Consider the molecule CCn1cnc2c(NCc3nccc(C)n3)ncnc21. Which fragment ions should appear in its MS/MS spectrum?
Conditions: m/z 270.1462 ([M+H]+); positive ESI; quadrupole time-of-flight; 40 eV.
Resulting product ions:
80.050:8 95.061:31 107.061:24 108.044:13 108.068:9 119.036:10 121.052:26 122.072:17 135.055:61 148.062:100 149.083:27 171.067:8 176.094:88 188.095:8 198.078:30 225.089:59 242.116:36 253.121:29 270.147:37
